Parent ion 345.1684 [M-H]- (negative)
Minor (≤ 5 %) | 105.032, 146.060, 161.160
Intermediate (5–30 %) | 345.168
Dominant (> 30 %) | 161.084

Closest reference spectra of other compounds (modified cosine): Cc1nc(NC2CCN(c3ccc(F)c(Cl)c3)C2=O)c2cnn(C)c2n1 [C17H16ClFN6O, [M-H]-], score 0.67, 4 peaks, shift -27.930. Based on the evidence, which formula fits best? C16H22N6O3. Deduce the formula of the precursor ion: C16H21N6O3-. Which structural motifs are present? methoxy; urea; carbamate; pyridine; piperidine; pyrazole. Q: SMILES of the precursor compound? n1(C)nc(C)c2cc(NC(=O)NC3CCCN(C(=O)OC)C3)cnc21. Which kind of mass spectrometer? Bruker timsTOF Pro 2. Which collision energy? 20 eV. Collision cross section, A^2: 192.3.
